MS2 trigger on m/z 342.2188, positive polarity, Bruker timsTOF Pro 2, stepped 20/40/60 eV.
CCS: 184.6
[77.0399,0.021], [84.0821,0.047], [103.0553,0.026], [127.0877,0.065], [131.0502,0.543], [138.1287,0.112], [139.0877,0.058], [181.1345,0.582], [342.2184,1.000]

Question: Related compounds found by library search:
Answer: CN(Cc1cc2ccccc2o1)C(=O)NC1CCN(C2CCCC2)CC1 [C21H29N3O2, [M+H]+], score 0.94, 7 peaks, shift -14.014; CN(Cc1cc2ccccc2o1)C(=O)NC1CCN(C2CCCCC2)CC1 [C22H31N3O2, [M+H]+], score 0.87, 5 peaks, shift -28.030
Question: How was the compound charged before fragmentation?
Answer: [M+H]+
Question: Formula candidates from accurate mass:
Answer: C13H27N9S (+1.5 ppm), C20H27N3O2 (+3.5 ppm), C15H33FNO4P (-4.7 ppm), C16H33ClFNO3 (-5.2 ppm), C17H31N3O2S (-6.4 ppm); 28 CHNOPSFCl formulas within 10 ppm
Question: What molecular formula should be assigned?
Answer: C20H27N3O2
Question: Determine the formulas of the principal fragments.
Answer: 181.1345 C10H17N2O+, 138.1287 C9H16N+, 131.0502 C9H7O+
Question: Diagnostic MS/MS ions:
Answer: 84.0821 = tetrahydropyridinium (piperidine type), 77.0399 = phenyl
Question: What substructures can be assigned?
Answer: tertiary amine; urea; benzene ring; piperidine; furan
Question: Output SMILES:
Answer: CN(Cc1cc2ccccc2o1)C(=O)NC1CCN(CC2CC2)CC1
